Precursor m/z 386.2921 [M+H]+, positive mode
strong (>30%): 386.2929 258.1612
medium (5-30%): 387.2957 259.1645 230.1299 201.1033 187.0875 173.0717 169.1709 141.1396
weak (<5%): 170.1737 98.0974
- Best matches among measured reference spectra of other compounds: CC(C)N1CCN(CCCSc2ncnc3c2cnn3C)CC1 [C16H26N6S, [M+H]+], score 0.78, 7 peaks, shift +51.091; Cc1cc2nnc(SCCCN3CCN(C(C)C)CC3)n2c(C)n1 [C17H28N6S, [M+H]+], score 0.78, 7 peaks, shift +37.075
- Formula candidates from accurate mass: C14H37ClFN9 (+1.0 ppm), C22H35N5O (+1.7 ppm), C20H40N3O2P (-2.6 ppm), C17H35F4N5 (+5.1 ppm), C19H39N5OS (-7.0 ppm); 12 CHNOPSFCl formulas within 10 ppm
- Chemical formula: C22H35N5O
- 2D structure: CC(C)N1CCN(CCCN2CCC(n3c(=O)[nH]c4ccccc43)CC2)CC1
- Instrument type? Bruker timsTOF Pro 2
- Energy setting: stepped 20/40/60 eV
- Collision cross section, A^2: 194.1
